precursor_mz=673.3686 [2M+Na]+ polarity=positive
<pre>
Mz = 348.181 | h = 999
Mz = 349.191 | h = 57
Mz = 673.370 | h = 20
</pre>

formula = C18H23N5O
precursor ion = C36H46N10NaO2+
fragments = 348.181 C18H23N5NaO+
instrument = Bruker timsTOF Pro 2
collision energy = stepped 20/40/60 eV
ccs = 294.2
